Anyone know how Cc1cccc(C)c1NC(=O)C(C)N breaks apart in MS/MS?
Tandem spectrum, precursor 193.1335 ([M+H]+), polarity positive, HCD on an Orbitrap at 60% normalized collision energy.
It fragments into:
low [<5%] | 107.073
mid [5-30%] | 105.070, 122.096
high [>30%] | 44.049
